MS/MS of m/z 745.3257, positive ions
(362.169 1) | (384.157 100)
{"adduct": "[2M+Na]+", "formula": "C23H23NO3", "fragments": "384.157 C23H23NNaO3+", "instrument": "Bruker timsTOF Pro 2", "collision_energy": "40 eV", "ccs": "241.5"}
